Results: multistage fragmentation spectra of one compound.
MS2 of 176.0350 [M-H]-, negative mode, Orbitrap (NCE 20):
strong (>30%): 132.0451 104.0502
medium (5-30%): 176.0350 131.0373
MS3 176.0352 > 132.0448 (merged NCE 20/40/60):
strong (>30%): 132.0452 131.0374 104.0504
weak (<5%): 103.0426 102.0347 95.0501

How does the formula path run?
C9H6NO3- -(CO2)-> C8H6NO-
Q: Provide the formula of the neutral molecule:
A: C9H7NO3
Q: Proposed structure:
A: O=C(O)c1ccc(-c2ccco2)[nH]1
